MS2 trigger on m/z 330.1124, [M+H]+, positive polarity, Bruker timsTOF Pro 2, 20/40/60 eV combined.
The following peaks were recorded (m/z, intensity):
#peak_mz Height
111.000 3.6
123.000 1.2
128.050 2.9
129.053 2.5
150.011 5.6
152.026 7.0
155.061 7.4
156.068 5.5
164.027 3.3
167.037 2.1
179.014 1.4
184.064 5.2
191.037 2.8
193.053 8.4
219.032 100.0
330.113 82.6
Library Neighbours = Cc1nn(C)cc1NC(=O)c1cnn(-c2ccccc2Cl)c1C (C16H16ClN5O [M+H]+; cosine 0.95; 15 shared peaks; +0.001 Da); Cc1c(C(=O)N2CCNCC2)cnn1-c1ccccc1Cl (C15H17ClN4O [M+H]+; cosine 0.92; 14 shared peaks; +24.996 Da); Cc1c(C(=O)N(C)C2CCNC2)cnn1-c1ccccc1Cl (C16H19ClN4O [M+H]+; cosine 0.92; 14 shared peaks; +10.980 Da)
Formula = C16H16ClN5O
Fragments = 219.032 C11H8ClN2O+; 193.053 C10H10ClN2+; 155.061 C10H7N2+
Smiles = C(=O)(Nc1cnn(CC)c1)c1cnn(-c2ccccc2Cl)c1C
Name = 1-(2-chlorophenyl)-N-(1-ethyl-1H-pyrazol-4-yl)-5-methyl-1H-pyrazole-4-carboxamide
